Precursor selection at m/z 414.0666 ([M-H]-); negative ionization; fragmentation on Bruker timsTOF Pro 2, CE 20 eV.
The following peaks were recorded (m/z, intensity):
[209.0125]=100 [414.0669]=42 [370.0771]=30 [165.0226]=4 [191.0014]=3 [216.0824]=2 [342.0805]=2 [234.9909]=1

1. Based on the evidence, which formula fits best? C20H15ClFN3O4
2. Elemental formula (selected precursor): C20H14ClFN3O4-
3. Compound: {7-chloro-4-oxo-4H-pyrido[1,2-a]pyrimidin-2-yl}methyl 1-(4-fluorophenyl)-2-oxopyrrolidine-3-carboxylate
4. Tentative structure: O=C(OCc1cc(=O)n2cc(Cl)ccc2n1)C1CCN(c2ccc(F)cc2)C1=O
